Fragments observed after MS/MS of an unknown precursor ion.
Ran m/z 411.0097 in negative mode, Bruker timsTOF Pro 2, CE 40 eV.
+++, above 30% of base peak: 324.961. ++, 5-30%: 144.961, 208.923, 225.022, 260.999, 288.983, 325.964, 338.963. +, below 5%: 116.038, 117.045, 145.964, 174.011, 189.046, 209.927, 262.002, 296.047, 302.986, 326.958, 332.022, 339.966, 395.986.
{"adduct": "[M-H]-", "formula": "C16H14Cl2N4O3S", "smiles": "CN(C)c1nnc(-c2ccc(NS(=O)(=O)c3ccc(Cl)cc3Cl)cc2)o1"}
